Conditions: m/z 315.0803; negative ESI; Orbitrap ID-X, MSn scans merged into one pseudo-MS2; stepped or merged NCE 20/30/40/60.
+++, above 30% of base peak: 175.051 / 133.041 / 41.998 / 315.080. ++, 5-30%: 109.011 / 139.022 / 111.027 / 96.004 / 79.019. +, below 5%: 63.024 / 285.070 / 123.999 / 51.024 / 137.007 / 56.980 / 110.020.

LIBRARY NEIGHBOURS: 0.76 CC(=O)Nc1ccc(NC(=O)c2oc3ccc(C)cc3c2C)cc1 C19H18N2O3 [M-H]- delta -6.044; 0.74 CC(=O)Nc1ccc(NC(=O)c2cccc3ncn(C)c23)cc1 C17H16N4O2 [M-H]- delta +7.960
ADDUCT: [M-H]-
CANDIDATE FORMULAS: C13H20ClF3OS (+0.1 ppm), C10H17N6O2PS (+1.4 ppm), C9H10F6N6 (+1.5 ppm), C16H16N2O3S (-1.9 ppm), C14H10F2N6O (-2.7 ppm); 34 CHNOPSFCl formulas within 5 ppm
FORMULA: C16H16N2O3S
FRAGMENTS: 175.051 C9H7N2O2-; 139.022 C7H7OS-; 133.041 C7H5N2O-; 109.011 C6H5S-; 41.998 CNO-
DIAGNOSTIC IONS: 41.998 = cyanate
SMILES: CC(=O)Nc1cccc(NC(=O)c2cc3c(s2)CCOC3)c1
NAME: N-(3-acetamidophenyl)-4H,6H,7H-thieno[3,2-c]pyran-2-carboxamide
